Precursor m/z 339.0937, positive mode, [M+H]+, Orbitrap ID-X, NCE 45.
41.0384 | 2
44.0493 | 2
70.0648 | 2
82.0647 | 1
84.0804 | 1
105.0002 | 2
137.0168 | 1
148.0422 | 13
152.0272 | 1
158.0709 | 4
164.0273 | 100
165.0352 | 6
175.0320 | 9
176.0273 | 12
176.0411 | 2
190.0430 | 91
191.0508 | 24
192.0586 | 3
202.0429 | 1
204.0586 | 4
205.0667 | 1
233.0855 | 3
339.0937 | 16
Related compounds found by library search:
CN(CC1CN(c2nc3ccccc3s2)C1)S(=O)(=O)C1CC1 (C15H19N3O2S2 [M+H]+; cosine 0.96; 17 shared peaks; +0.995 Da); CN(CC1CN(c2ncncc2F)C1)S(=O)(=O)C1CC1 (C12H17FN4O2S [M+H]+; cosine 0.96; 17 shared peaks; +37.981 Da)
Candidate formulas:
C11H22ClF2O5P (+0.8 ppm), C14H18N4O2S2 (-2.1 ppm), C21H16ClFO (-2.8 ppm), C14H21ClFO4P (+4.2 ppm), C8H14F4N4O6 (+4.4 ppm); 53 CHNOPSFCl formulas within 5 ppm
Proposed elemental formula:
C14H18N4O2S2
Canonical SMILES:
CN(CC1CN(c2ncnc3ccsc23)C1)S(=O)(=O)C1CC1
